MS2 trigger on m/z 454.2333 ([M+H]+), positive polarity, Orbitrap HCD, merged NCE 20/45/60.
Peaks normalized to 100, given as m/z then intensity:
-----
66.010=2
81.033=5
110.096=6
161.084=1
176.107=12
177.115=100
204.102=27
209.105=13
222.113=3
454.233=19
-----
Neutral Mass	453.2264
Candidate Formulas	C25H31N3O5 (-0.8 ppm), C18H34ClF2N7S (+1.6 ppm), C19H36ClF4NO4 (-1.9 ppm); 64 CHNOPSFCl formulas within 5 ppm
Formula	C25H31N3O5
Fragments	177.115 C11H15NO+; 176.107 C11H14NO+
Rdbe	12
Class	Organoheterocyclic compounds / Azoles
Groups	alcohol, methoxy, benzene ring, pyridine
Smiles	CCc1cc(-c2noc(-c3cc(OC)nc(C4CCCC4)c3)n2)cc(C)c1OCC(O)CO
Name	Cenerimod
